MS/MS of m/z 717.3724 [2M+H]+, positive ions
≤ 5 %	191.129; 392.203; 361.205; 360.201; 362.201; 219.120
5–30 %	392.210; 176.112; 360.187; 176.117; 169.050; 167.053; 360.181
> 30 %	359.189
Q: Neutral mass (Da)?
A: 358.1827
Q: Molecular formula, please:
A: C19H26N4OS
Q: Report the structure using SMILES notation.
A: CCCc1cc(C(=O)NC2CCCN(c3ccc(C)nn3)C2)sc1C
Q: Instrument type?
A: Bruker timsTOF Pro 2
Q: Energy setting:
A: stepped 20/40/60 eV
Q: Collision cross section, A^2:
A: 264.1
